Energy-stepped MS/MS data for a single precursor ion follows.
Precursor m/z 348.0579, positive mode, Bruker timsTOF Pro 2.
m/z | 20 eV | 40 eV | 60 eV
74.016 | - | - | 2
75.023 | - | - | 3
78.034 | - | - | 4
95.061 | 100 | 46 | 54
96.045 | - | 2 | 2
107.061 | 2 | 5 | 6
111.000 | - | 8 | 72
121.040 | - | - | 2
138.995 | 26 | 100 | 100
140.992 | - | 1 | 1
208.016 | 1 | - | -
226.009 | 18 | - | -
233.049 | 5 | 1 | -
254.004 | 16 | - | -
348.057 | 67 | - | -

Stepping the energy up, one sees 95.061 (C5H7N2+) lose its lead to 138.995 (C7H4ClO+).
Adduct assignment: [M+H]+
Note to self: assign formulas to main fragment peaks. 254.004 C11H9ClNO2S+; 226.009 C10H9ClNOS+; 138.995 C7H4ClO+; 111.000 C6H4Cl+; 95.061 C5H7N2+
So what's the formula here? C16H14ClN3O2S
Best-matching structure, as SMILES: O=C(Nc1ccncc1)C1CSCN1C(=O)c1ccc(Cl)cc1
Proposed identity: 3-(4-chlorobenzoyl)-N-(pyridin-4-yl)-1,3-thiazolidine-4-carboxamide
